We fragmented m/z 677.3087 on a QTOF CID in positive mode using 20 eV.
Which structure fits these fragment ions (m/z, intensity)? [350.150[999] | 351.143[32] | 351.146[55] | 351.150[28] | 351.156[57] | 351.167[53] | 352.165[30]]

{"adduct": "[2M+Na]+", "formula": "C16H18FN7", "fragments": "350.150 C16H18FN7Na+"}
